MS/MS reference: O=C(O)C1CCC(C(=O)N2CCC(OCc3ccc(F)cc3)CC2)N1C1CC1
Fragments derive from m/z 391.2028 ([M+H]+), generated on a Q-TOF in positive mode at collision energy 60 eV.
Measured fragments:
[68.050] 280
[80.050] 225
[93.058] 141
[108.081] 1000
[109.045] 331
[110.097] 228
[126.092] 150
[154.087] 846
